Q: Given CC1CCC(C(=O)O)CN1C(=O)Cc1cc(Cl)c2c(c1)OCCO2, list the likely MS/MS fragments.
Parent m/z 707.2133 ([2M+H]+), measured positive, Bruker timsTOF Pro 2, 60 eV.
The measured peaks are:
strong (>30%): 144.103 [C7H14NO2+] 183.022 [C9H8ClO2+] 354.110 [C17H21ClNO5+]
medium (5-30%): 98.097 [C6H12N+] 126.092 [C7H12NO+] 156.138 308.105 [C16H19ClNO3+]
CCS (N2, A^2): 253.5
